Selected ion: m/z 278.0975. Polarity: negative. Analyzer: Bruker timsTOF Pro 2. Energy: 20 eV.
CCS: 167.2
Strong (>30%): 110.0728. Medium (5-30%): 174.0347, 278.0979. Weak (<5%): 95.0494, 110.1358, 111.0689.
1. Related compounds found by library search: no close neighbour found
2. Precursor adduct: [M-H]-
3. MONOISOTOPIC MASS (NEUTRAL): 279.1041
4. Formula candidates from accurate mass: C13H14F5N (+0.5 ppm), C10H18FN3O3S (-1.8 ppm), C13H17N3O2S (+2.3 ppm), C8H12F3N7O (-2.7 ppm), C12H19ClFNO3 (+3.7 ppm); 24 CHNOPSFCl formulas within 10 ppm
5. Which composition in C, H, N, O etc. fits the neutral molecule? C13H17N3O2S
6. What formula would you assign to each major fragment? 110.0728 C5H8N3-
7. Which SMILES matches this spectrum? Cc1cc(NS(=O)(=O)CCc2ccccc2)n(C)n1
